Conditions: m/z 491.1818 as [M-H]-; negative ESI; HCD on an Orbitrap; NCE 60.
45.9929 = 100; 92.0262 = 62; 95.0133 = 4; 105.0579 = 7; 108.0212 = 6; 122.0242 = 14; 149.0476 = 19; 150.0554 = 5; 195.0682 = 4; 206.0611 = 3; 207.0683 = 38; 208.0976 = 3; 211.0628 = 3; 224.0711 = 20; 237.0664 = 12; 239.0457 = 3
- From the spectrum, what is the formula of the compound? C27H28N2O7
- Identify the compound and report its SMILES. COCCOC(=O)C1=C(C)NC(C)=C(C(=O)OCC=Cc2ccccc2)C1c1cccc([N+](=O)[O-])c1
- Identified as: cilnidipine
